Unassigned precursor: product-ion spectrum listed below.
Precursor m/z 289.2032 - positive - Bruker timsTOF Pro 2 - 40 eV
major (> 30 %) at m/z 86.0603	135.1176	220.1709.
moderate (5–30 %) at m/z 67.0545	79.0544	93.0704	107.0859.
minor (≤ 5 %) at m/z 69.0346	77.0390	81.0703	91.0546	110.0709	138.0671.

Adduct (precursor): [M+H]+. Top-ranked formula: C16H24N4O. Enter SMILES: C1C2CC(C1NC(=O)CCCn1cncn1)C1CCCC21. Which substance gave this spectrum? 4-(1H-1,2,4-triazol-1-yl)-N-{tricyclo[5.2.1.0,2,6]decan-8-yl}butanamide.
